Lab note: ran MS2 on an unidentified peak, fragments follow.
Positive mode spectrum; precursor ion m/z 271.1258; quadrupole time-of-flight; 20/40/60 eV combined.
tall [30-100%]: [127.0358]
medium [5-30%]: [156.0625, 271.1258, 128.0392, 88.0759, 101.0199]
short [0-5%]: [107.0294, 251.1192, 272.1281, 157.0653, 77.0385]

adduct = [M+H]+
formula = C13H16F2N2O2
smiles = O=C(CNCc1ccc(F)cc1F)N1CCOCC1
